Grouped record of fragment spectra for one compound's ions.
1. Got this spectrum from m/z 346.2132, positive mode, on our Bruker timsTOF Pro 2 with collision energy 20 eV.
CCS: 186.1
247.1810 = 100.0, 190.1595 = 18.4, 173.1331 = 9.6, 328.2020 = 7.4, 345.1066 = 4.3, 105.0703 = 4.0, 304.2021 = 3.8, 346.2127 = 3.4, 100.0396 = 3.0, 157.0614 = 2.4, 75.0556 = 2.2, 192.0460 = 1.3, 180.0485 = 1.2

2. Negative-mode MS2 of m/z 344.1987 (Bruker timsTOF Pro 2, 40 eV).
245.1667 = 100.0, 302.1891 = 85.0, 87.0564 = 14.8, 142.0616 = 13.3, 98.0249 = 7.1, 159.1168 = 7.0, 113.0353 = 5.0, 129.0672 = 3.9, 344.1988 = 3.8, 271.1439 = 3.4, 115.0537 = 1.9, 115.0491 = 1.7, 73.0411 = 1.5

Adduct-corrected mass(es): 345.2059 from 346.2132 as [M+H]+; 345.2060 from 344.1987 as [M-H]-.
FORMULA: C19H27N3O3
FRAGMENTS: from the [M-H]- precursor, 302.1891 C17H24N3O2-, 245.1667 C15H21N2O-, 142.0616 C5H8N3O2-, 98.0249 C4H4NO2-, 87.0564 C3H7N2O-
SMILES: CC(=O)NCC(=O)NCC(=O)NCC1(c2cccc(C)c2)CCCC1
